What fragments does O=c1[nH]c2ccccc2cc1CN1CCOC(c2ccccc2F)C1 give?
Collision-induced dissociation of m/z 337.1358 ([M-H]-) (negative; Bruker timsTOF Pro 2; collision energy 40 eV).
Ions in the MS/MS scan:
m/z: 95.0304 y: 3 annotation: C6H4F-; m/z: 137.0407 y: 2 annotation: C8H6FO-; m/z: 144.0453 y: 4 annotation: C9H6NO-
m/z: 157.0531 y: 100 annotation: C10H7NO-; m/z: 171.0571 y: 2; m/z: 185.0716 y: 17 annotation: C11H9N2O-
m/z: 213.1023 y: 3 annotation: C13H13N2O-; m/z: 337.1349 y: 13 annotation: C20H18FN2O2-
CCS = 184.6
